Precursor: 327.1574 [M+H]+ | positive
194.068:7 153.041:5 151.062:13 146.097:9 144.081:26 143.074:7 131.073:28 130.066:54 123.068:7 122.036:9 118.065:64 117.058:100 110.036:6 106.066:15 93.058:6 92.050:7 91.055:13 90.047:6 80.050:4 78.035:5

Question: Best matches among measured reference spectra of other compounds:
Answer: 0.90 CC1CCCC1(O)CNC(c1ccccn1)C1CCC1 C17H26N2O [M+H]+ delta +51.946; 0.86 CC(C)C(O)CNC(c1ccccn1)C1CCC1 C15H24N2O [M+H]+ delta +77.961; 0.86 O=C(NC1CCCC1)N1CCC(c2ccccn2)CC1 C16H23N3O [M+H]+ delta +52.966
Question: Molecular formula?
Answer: C16H18N6O2
Question: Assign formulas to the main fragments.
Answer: 130.066 C9H8N+; 118.065 C8H8N+; 117.058 C8H7N+
Question: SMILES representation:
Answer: Cn1c(=O)[nH]c(=O)c2nc(NCC3(c4ccccn4)CCC3)[nH]c21
Question: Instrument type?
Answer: Bruker timsTOF Pro 2
Question: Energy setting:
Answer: 60 eV
Question: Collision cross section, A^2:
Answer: 175.0
